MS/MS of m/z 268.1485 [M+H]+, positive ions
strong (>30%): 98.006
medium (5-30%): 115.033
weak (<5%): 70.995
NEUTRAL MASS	267.1405
CANDIDATE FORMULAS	C13H21N3OS (+2.6 ppm), C18H18FN (-4.1 ppm), C12H26ClNOS (-4.3 ppm); 13 CHNOPSFCl formulas within 10 ppm
FORMULA	C13H21N3OS
FRAGMENTS	115.033 C4H7N2S+, 98.006 C4H4NS+
SMILES	CCC1(CNC(=O)NCc2cscn2)CCCC1
INSTRUMENT	Bruker timsTOF Pro 2
COLLISION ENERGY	40 eV
CCS	166.8
